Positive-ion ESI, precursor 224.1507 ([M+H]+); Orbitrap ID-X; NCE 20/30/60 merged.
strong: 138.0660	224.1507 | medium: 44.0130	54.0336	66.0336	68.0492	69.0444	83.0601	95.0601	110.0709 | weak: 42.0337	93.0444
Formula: C10H17N5O
Smiles: Cn1cc(CN2CCC(N)C2)c(C(N)=O)n1
